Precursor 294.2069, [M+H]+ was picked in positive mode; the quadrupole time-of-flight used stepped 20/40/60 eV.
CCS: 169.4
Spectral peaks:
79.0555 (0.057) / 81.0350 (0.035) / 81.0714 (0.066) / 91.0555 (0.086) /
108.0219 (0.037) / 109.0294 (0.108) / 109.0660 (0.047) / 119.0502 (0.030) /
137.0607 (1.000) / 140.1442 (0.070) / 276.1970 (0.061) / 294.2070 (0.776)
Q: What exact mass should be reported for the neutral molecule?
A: 293.1991
Q: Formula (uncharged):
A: C17H27NO3
Q: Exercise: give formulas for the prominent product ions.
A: 140.1442 C9H18N+; 137.0607 C8H9O2+; 109.0294 C6H5O2+; 91.0555 C7H7+; 81.0714 C6H9+
Q: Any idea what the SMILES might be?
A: CCCc1occc1C(=O)N1CCCC(CO)(C(C)C)C1
Q: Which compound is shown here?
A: [3-(propan-2-yl)-1-(2-propylfuran-3-carbonyl)piperidin-3-yl]methanol
